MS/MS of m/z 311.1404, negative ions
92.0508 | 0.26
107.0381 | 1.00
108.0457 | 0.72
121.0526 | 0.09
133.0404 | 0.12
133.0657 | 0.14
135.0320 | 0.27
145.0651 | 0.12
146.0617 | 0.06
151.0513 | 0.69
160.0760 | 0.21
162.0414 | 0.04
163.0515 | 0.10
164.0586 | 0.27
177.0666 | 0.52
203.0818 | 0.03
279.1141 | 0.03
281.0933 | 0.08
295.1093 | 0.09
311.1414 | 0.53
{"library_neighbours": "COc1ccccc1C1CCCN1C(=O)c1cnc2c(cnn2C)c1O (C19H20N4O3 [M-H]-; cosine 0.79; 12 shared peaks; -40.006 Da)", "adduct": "[M-H]-", "formula": "C18H20N2O3", "fragments": "177.0666 C9H9N2O2-; 164.0586 C8H8N2O2-; 160.0760 C10H10NO-; 151.0513 C7H7N2O2-; 135.0320 C7H5NO2-; 108.0457 C6H6NO-; 107.0381 C6H5NO-; 92.0508 C6H6N-", "rdbe": "10", "groups": "amide; methoxy; benzene ring; pyridine; pyrrolidine", "smiles": "COc1ccccc1C1CCN(C(=O)c2cncc(C)c2O)C1", "instrument": "Bruker timsTOF Pro 2", "collision_energy": "40 eV", "ccs": "179.1"}
